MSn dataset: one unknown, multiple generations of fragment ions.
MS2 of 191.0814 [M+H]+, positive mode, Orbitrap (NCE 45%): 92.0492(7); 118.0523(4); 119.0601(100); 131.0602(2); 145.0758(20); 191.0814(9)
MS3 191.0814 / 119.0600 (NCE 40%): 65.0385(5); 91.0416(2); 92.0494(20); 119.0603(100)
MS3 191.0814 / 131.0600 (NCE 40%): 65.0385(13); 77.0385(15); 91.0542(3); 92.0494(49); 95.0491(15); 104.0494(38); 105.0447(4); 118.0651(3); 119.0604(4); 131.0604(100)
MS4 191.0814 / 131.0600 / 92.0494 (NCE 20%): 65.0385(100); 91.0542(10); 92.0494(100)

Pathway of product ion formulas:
C10H11N2O2+, minus C3H4O2 gives C7H7N2+
C10H11N2O2+, minus C2H4O2 gives C8H7N2+, minus C2HN gives C6H6N+
formula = C10H10N2O2
smiles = C(=O)(O)C(C)n1cnc2ccccc21
name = 2-(1H-benzimidazol-1-yl)propanoic acid
